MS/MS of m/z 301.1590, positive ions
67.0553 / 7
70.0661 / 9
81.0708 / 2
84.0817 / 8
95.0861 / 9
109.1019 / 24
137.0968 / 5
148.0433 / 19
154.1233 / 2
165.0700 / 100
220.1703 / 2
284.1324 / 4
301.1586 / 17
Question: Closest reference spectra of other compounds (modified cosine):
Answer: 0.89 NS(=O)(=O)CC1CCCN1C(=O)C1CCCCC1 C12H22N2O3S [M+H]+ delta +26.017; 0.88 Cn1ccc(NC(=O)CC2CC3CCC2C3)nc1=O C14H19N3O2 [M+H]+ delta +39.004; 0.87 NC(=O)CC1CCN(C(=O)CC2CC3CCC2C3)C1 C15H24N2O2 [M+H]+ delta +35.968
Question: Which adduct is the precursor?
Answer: [M+H]+
Question: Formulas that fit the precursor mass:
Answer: C14H24N2O3S (+3.2 ppm), C13H26ClFO4 (+4.5 ppm), C9H22F2N6OS (-8.9 ppm); 28 CHNOPSFCl formulas within 10 ppm
Question: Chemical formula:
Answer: C14H24N2O3S
Question: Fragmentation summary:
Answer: 148.0433 C5H10NO2S+; 109.1019 C8H13+; 95.0861 C7H11+; 84.0817 C5H10N+; 70.0661 C4H8N+
Question: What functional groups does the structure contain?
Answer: amide; sulfonamide; pyrrolidine
Question: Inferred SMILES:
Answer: O=S(N)(=O)CC1CCCN1C(=O)CC1CC2CCC1C2
Question: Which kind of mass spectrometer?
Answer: Bruker timsTOF Pro 2
Question: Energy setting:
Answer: 20/40/60 eV combined
